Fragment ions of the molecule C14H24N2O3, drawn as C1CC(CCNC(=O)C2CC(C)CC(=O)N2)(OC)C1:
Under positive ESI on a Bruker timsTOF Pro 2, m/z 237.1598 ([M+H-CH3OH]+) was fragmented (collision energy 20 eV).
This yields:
{69.0337: 2 = C4H5O+, 79.0550: 9 = C6H7+, 81.0704: 29 = C6H9+, 112.0760: 73 = C6H10NO+, 124.0762: 2 = C7H10NO+, 157.0978: 100 = C7H13N2O2+, 169.0973: 17 = C8H13N2O2+, 237.1603: 85 = C13H21N2O2+}
Collision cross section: 169.8
